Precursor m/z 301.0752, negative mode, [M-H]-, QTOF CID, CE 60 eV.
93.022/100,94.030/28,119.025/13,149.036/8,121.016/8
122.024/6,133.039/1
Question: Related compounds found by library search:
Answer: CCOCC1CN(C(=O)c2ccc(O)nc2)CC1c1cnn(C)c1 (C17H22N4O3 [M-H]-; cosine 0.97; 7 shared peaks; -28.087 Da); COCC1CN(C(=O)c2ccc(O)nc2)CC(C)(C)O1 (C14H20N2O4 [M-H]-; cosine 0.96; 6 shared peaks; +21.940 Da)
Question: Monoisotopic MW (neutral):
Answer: 302.0822
Question: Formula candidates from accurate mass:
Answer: C16H15ClN2O2 (+0.9 ppm), C8H19ClN4O4S (+3.1 ppm), C9H20ClFN4S2 (+7.6 ppm); 55 CHNOPSFCl formulas within 10 ppm
Question: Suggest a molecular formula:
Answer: C16H15ClN2O2
Question: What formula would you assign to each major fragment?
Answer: 149.036 C7H5N2O2-; 122.024 C6H4NO2-; 119.025 C6H3N2O-; 94.030 C5H4NO-
Question: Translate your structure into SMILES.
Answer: O=C(c1ccc(O)nc1)N1CCCC1c1ccc(Cl)cc1
Question: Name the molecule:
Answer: 5-[2-(4-chlorophenyl)pyrrolidine-1-carbonyl]pyridin-2-ol
